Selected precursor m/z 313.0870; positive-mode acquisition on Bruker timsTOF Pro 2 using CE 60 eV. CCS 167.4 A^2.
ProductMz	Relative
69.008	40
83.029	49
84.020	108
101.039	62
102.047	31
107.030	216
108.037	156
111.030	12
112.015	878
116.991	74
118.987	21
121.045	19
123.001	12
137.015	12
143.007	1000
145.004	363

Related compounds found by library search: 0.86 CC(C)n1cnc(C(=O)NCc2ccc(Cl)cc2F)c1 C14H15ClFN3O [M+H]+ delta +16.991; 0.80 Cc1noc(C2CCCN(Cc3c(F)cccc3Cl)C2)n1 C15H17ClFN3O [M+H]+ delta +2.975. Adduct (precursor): [M+H]+. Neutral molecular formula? C13H14ClFN4O2. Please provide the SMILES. CC(C)(CNC(=O)c1nc(=O)[nH][nH]1)c1c(F)cccc1Cl.
